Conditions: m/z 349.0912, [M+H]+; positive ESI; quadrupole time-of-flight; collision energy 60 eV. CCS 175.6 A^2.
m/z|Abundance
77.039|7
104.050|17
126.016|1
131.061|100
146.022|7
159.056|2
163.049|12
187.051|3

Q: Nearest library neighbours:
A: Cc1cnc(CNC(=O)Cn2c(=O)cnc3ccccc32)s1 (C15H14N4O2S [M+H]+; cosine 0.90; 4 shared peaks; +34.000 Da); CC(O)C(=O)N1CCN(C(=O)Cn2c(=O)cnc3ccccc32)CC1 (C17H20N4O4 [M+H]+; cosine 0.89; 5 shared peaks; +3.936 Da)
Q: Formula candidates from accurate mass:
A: C16H11F3N4O2 (+1.5 ppm), C17H16O8 (-1.7 ppm), C9H18ClFN4O7 (-2.5 ppm); 114 CHNOPSFCl formulas within 10 ppm
Q: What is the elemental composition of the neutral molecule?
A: C16H11F3N4O2
Q: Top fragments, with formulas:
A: 187.051 C10H7N2O2+; 163.049 C6H6F3N2+; 146.022 C6H3F3N+; 131.061 C8H7N2+; 77.039 C6H5+
Q: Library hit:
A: 2-(2-oxo-1,2-dihydroquinoxalin-1-yl)-N-[4-(trifluoromethyl)pyridin-2-yl]acetamide
Q: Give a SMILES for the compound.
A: O=C(Cn1c(=O)cnc2ccccc21)Nc1cc(C(F)(F)F)ccn1
